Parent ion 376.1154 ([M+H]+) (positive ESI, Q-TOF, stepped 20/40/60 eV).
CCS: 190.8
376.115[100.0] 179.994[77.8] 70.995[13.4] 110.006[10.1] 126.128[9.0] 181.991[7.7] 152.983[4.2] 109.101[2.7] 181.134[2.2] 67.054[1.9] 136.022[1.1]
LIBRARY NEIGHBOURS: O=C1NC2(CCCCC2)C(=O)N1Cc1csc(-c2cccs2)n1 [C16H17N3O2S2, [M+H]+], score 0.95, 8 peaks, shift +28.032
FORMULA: C18H21N3O2S2
PRECURSOR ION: C18H22N3O2S2+
SMILES: CCC1CCC2(CC1)NC(=O)N(Cc1csc(-c3cccs3)n1)C2=O
